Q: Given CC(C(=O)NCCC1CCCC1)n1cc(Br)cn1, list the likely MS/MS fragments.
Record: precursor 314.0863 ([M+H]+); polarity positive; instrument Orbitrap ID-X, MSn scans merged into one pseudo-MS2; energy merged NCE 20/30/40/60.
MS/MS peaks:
54.0338 (4, C3H4N+), 55.0541 (29, C4H7+), 58.0650 (38, C3H8N+), 67.0415 (8, C4H5N+), 68.0368 (46, C3H4N2+), 69.0697 (4, C5H9+), 93.0446 (9, C5H5N2+), 94.0524 (63, C5H6N2+), 140.1433 (31, C9H18N+), 168.1383 (6, C10H18NO+), 172.9709 (100, C5H6BrN2+), 314.0863 (33, C13H21BrN3O+)
